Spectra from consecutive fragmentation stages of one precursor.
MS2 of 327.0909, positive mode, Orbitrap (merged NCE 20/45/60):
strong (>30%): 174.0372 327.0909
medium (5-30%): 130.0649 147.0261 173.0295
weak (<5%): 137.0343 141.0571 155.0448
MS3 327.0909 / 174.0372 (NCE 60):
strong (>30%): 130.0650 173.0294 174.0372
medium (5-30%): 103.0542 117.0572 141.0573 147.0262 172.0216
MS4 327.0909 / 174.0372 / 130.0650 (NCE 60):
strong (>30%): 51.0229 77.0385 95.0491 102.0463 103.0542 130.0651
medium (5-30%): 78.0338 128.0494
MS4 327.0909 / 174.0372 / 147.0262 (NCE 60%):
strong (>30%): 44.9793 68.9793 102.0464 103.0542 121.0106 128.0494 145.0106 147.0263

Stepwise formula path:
C16H15N4O2S+, minus C6H7N3O2 gives C10H8NS+, minus CS gives C9H8N+
C16H15N4O2S+, minus C6H7N3O2 gives C10H8NS+, minus CHN gives C9H7S+
ADDUCT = [M+H]+
FORMULA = C16H14N4O2S
SMILES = Cn1nc(C(=O)NCc2cccnc2-c2cccs2)ccc1=O
